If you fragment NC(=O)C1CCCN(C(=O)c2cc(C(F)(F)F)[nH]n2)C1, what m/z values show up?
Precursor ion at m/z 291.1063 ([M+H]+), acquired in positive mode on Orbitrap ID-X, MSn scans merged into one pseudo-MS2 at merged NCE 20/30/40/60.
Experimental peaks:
69.070 150 C5H9+
84.081 211 C5H10N+
112.076 999 C6H10NO+
179.026 140
181.022 657
246.085 253 C10H11F3N3O+
274.080 674 C11H11F3N3O2+
291.106 175 C11H14F3N4O2+
